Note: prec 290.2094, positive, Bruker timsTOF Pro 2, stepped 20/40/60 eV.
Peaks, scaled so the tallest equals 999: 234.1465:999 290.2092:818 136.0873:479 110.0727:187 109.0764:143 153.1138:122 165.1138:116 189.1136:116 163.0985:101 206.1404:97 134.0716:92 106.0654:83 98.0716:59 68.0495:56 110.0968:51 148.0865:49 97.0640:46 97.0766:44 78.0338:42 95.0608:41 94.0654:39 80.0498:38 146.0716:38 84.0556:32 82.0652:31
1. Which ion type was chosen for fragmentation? [M+H]+
2. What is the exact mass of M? 289.2015
3. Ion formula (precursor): C14H24N7+
4. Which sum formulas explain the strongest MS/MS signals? 234.1465 C10H16N7+; 165.1138 C8H13N4+; 163.0985 C8H11N4+; 153.1138 C7H13N4+; 136.0873 C7H10N3+; 134.0716 C7H8N3+; 110.0727 C5H8N3+; 109.0764 C6H9N2+
5. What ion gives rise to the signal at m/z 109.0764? C6H9N2+
6. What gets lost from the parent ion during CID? C4H8 (butene) to 234.1465
7. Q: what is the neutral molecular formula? C14H23N7
8. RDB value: 7
9. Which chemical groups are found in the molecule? secondary amine
10. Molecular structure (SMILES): Cc1nc2n(n1)CC(NCc1cn(C(C)(C)C)nn1)CC2
